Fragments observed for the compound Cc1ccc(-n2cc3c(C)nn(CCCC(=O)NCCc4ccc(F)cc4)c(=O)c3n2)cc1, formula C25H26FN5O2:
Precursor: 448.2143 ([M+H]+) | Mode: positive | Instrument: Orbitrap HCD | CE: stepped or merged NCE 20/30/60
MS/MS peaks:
- High, > 30 %: 123.060 208.114 309.135 253.109 241.109
- Mid, 5–30 %: 103.054 281.140 448.214
